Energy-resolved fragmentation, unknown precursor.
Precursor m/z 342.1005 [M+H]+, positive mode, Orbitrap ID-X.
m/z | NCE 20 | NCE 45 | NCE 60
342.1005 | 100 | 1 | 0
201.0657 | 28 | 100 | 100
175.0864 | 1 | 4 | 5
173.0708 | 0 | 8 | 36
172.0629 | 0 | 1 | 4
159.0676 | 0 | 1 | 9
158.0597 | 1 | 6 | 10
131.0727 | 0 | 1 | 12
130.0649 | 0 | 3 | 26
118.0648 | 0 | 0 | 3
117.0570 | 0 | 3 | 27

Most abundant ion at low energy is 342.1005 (C18H17ClN3O2+); at high energy it is 201.0657 (C11H9N2O2+).
formula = C18H16ClN3O2
smiles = O=C(NCc1ccc(Cl)cc1)NCc1ccc(-c2ccoc2)nc1
